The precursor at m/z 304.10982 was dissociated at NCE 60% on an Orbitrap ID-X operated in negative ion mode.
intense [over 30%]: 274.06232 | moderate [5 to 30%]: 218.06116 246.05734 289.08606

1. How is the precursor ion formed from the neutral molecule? [M-H]-
2. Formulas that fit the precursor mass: C12H21Cl2N5 (-1.0 ppm), C18H15N3O2 (+2.2 ppm), C10H19F4N3OS (-4.6 ppm), C9H22Cl2FN5O (-4.7 ppm); 21 CHNOPSFCl formulas within 5 ppm
3. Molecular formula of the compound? C18H15N3O2
4. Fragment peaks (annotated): 289.08606 C17H11N3O2-, 274.06232 C16H8N3O2-
5. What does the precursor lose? CH3 (a methyl radical) to 289.08606
6. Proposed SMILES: COc1ccc(-c2n[nH]c3c2cnc2ccc(OC)cc23)cc1
